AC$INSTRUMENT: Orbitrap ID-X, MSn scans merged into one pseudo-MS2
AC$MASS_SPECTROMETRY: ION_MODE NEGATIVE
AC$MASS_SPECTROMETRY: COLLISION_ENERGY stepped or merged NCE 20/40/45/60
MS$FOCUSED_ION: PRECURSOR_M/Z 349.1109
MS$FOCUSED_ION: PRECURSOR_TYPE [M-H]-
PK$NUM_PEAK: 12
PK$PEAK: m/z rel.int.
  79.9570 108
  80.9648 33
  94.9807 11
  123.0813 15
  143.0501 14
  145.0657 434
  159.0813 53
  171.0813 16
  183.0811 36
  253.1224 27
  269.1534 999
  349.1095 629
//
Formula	C18H22O5S
Name	Estrone sulfate
Smiles	CC12CCC3c4ccc(OS(=O)(=O)O)cc4CCC3C1CCC2=O
Reported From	Homo sapiens
